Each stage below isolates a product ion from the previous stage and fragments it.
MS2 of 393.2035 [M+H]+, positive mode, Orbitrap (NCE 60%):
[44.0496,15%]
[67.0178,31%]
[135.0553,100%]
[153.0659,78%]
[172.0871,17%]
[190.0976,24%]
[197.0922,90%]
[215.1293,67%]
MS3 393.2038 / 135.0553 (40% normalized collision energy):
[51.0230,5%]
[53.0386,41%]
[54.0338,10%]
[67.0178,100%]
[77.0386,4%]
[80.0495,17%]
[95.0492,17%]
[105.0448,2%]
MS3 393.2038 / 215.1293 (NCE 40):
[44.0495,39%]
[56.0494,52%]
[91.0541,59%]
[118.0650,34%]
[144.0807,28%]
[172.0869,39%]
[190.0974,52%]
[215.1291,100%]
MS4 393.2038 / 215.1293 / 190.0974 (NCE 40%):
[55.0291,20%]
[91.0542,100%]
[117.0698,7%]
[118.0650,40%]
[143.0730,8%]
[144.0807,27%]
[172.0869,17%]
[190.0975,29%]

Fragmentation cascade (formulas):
C21H25N6O2+, minus C14H18N4O gives C7H7N2O+
C21H25N6O2+, minus C9H10N2O2 gives C12H15N4+
Formula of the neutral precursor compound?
C21H24N6O2
Structure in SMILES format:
CC1Cc2c(C(=O)N3CCn4c(Cc5ccccc5)nnc4C3)n[nH]c2C(C)O1
